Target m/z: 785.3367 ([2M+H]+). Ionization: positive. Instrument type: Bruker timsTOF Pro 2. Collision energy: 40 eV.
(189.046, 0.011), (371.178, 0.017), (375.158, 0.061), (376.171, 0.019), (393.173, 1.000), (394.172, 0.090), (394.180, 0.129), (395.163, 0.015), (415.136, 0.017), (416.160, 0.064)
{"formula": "C22H21FN4O2", "name": "N-(1-benzyl-2-oxopiperidin-3-yl)-1-(2-fluorophenyl)-1H-pyrazole-3-carboxamide", "smiles": "O=C(NC1CCCN(Cc2ccccc2)C1=O)c1ccn(-c2ccccc2F)n1"}
